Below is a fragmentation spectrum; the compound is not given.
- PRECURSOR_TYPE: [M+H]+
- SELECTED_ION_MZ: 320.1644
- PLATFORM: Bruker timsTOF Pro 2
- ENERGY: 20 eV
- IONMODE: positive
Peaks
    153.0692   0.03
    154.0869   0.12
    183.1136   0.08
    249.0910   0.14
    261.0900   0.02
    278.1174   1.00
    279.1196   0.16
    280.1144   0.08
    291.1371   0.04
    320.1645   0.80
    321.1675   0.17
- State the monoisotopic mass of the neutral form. 319.1566
- Can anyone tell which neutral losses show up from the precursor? C3H6 (propene) to 278.1174
- Neutral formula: C13H25N3O4S
- Proposed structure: CC(C)N(CCCNC(=O)C1CCC(=O)NC1)S(C)(=O)=O
